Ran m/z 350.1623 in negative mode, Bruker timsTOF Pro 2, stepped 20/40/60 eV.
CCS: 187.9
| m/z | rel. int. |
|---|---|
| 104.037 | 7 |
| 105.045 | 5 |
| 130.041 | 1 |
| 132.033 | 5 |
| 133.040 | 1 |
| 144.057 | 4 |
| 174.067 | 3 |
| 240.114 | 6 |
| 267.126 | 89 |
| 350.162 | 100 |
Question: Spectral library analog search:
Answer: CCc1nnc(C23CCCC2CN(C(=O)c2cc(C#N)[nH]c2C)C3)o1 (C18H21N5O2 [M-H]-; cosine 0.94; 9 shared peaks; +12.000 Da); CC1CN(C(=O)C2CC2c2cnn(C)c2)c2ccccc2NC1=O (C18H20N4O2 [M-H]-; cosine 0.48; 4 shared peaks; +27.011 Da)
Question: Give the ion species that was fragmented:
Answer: [M-H]-
Question: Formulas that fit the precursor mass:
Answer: C19H21N5O2 (+0.1 ppm), C11H23ClFN9O (-0.7 ppm), C15H27ClFN3O3 (-8.3 ppm); 38 CHNOPSFCl formulas within 10 ppm
Question: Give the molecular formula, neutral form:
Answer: C19H21N5O2
Question: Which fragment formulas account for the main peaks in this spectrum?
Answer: 267.126 C15H15N4O-, 240.114 C14H14N3O-, 104.037 C6H4N2-
Question: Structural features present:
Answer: amide, nitrile, pyrrolidine
Question: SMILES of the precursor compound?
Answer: C12(c3nnc(C4CC4)o3)CCCC1CN(C(=O)c1cc(C#N)[nH]c1C)C2
